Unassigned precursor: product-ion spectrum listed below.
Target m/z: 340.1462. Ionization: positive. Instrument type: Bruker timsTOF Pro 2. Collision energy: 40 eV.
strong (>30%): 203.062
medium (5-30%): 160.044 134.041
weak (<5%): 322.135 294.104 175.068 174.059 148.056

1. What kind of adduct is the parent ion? [M+H]+
2. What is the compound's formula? C19H18FN3O2
3. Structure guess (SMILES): CCOc1ccc(NC(=O)c2cc(C)n(-c3ccc(F)cc3)n2)cc1
4. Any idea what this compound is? N-(4-ethoxyphenyl)-1-(4-fluorophenyl)-5-methyl-1H-pyrazole-3-carboxamide
